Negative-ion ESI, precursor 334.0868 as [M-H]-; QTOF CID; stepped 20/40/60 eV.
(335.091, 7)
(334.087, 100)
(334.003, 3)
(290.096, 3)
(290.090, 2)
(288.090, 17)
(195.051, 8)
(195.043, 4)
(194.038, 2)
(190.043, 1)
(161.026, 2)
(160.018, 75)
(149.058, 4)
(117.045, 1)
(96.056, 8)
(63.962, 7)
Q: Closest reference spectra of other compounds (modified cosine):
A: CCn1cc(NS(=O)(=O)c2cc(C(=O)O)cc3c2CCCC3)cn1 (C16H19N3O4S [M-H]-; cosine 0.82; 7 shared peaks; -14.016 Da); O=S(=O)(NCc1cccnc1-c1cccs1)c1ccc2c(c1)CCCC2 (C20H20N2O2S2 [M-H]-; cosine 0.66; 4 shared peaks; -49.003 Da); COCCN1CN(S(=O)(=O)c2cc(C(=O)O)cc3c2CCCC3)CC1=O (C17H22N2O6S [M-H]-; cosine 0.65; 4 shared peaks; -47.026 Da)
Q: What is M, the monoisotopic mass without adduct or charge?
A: 335.0940
Q: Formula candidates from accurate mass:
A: C15H17N3O4S (+0.3 ppm), C12H18FN3O5S (-3.1 ppm), C14H22ClNO4S (-5.2 ppm); 75 CHNOPSFCl formulas within 10 ppm
Q: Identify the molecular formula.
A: C15H17N3O4S
Q: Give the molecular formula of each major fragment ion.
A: 160.018 C4H6N3O2S-; 96.056 C4H6N3-; 63.962 O2S-
Q: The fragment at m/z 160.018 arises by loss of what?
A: C11H10O2
Q: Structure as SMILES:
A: Cn1cc(NS(=O)(=O)c2cc(C(=O)O)cc3c2CCCC3)cn1
